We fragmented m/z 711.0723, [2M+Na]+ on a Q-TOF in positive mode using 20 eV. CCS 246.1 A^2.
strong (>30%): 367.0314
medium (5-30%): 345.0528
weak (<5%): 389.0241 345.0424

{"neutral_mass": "344.0413", "formula": "C12H13FN4O3S2", "precursor_ion": "C24H26F2N8NaO6S4+", "rdbe": "8"}
